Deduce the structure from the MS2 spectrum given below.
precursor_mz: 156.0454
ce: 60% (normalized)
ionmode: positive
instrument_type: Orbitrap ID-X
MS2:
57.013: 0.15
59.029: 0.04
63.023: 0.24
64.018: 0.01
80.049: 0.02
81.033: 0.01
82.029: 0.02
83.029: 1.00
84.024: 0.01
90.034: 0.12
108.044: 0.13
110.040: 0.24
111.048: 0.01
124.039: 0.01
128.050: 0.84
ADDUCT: [M+H]+
FORMULA: C7H6FNO2
NAME: 2-(5-FLUOROPYRIDIN-2-YL)ACETIC ACID
SMILES: O=C(O)Cc1ccc(F)cn1
